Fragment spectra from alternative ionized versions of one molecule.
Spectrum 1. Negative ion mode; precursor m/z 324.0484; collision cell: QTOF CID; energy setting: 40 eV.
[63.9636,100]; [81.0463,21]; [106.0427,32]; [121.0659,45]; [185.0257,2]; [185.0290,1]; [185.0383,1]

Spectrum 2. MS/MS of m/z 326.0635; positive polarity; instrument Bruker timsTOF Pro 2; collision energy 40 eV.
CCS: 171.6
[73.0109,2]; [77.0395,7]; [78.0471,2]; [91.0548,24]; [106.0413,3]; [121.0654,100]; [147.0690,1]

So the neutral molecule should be 325.0557 from 324.0484 as [M-H]-; 325.0562 from 326.0635 as [M+H]+.
FORMULA	C13H15N3O3S2
FRAGMENTS	from the [M-H]- precursor, 121.0659 C8H9O-, 63.9636 O2S-
SMILES	C=CCNc1nnc(S(=O)(=O)Cc2cccc(OC)c2)s1
NAME	5-[(3-methoxyphenyl)methanesulfonyl]-N-(prop-2-en-1-yl)-1,3,4-thiadiazol-2-amine
